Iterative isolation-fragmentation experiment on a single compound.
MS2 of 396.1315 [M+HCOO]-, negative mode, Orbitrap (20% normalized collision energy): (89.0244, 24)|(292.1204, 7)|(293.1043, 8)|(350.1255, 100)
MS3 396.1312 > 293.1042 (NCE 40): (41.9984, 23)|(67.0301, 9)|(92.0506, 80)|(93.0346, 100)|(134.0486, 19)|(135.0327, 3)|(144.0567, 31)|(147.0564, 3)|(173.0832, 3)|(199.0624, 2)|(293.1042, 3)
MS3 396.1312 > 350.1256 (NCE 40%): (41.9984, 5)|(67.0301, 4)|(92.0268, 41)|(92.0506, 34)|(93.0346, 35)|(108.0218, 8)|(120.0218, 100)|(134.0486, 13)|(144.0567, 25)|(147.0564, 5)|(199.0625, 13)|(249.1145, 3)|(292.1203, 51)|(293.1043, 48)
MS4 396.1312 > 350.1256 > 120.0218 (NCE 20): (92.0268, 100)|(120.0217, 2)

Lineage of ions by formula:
C19H18N5O5- -(C3H5NO3)-> C16H13N4O2-
C19H18N5O5- -(CH2O2)-> C18H16N5O3- -(C11H12N5O)-> C7H4O2-
1. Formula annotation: C18H17N5O3
2. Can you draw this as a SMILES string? NC(=O)COc1ccc(C(=O)NCc2ccnc(-n3ccnc3)c2)cc1
